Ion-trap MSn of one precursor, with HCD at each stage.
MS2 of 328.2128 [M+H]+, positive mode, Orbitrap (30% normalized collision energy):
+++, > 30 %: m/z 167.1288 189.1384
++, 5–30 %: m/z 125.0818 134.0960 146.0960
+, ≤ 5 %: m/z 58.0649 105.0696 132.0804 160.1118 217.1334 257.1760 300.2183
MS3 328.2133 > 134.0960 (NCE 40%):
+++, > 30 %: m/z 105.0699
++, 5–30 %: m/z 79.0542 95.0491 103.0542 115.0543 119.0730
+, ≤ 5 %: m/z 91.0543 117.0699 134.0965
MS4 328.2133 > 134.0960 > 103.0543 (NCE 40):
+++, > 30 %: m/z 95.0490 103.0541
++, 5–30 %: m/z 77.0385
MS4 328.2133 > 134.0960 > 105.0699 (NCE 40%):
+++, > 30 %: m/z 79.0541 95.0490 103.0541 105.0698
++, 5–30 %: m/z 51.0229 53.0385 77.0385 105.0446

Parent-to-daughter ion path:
C18H26N5O+ -(C9H14N4O)-> C9H12N+ -(CH5N)-> C8H7+
C18H26N5O+ -(C9H14N4O)-> C9H12N+ -(CH3N)-> C8H9+
Formula: C18H25N5O. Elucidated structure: C1(Cc2ccccc2)C(=O)NCCCN1Cc1ncnn1C(C)C.
